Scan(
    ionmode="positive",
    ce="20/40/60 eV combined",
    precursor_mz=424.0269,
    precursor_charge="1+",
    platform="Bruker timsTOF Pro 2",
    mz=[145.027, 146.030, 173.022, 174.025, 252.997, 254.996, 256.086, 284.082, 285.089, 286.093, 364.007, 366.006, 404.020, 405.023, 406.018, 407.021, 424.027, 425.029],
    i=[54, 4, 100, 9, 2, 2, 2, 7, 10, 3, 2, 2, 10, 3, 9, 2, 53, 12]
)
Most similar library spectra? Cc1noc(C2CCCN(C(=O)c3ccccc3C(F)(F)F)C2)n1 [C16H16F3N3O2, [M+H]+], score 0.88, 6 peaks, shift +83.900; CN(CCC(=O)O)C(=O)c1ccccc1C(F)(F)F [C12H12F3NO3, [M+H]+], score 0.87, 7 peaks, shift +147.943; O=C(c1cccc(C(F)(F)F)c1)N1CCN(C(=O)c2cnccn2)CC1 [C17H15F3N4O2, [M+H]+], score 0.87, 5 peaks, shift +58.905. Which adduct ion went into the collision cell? [M+H]+. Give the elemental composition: C18H13BrF3N3O. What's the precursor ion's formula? C18H14BrF3N3O+. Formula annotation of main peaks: 404.020 C18H13BrF2N3O+, 173.022 C8H4F3O+, 145.027 C7H4F3+. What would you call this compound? N-[1-(3-bromophenyl)-3-methyl-1H-pyrazol-5-yl]-2-(trifluoromethyl)benzamide. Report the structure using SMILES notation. Cc1cc(NC(=O)c2ccccc2C(F)(F)F)n(-c2cccc(Br)c2)n1.
